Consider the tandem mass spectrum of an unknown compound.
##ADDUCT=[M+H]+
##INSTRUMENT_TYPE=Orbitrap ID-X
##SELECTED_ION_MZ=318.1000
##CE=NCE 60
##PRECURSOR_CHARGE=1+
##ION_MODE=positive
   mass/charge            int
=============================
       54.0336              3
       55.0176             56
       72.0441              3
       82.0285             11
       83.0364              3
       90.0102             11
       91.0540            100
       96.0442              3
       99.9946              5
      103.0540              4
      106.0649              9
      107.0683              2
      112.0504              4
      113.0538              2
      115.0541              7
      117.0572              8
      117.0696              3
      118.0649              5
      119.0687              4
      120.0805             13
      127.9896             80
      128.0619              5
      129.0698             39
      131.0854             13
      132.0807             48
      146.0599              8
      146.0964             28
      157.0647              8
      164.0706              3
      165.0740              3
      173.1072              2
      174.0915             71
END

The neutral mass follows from [M+H]+ as 318.1000 - 1.0073 = 317.0927 Da.
Of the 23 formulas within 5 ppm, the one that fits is C16H16ClN3O2 (-1.2 ppm, RDBE 10).
Fragment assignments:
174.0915 C11H12NO+, loss of C5H5ClN2O
146.0964 C10H12N+, loss of C6H5ClN2O2
132.0807 C9H10N+, loss of C7H7ClN2O2
131.0854 C10H11+, loss of C6H6ClN3O2
129.0698 C10H9+, loss of C6H8ClN3O2
127.9896 C5H3ClNO+, loss of C11H14N2O
120.0805 C8H10N+, loss of C8H7ClN2O2
91.0540 C7H7+, loss of C9H10ClN3O2; benzyl/tropylium
55.0176 C3H3O+, loss of C13H14ClN3O
Fragment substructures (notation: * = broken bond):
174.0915 *C1CCC(=O)NC1c1ccccc1
127.9896 *C(=O)c1cc(Cl)c[nH]1
91.0540 *C(*)c1ccccc1
55.0176 *CCC(*)=O
Our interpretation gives rac-4-chloro-N-[(2R,3S)-6-oxo-2-phenylpiperidin-3-yl]-1H-pyrrole-2-carboxamide (C16H16ClN3O2): c1c(Cl)c[nH]c1C(=O)NC1CCC(=O)NC1c1ccccc1
